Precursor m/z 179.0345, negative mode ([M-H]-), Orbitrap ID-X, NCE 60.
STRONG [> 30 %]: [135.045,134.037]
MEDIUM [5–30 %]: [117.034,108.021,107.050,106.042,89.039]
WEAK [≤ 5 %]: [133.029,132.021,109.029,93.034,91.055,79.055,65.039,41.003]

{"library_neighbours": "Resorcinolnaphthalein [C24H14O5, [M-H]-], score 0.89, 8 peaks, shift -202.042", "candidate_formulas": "C7H10F2OS (-1.5 ppm), C4H9ClN4O2 (+2.1 ppm), C9H8O4 (-2.7 ppm), C10H9FS (+4.9 ppm)", "formula": "C9H8O4", "precursor_ion": "C9H7O4-", "fragments": "135.045 C8H7O2-, 134.037 C8H6O2-, 89.039 C7H5-", "class": "Cinnamic acids and derivatives / Hydroxycinnamic acids and derivatives", "np_class": "Shikimates and Phenylpropanoids > Phenylpropanoids (C6-C3)", "name": "caffeic acid", "smiles": "O=C(O)C=Cc1ccc(O)c(O)c1", "reported_from": "Vitis vinifera, Olea europaea, Actaea racemosa, Malus pumila and 431 more"}
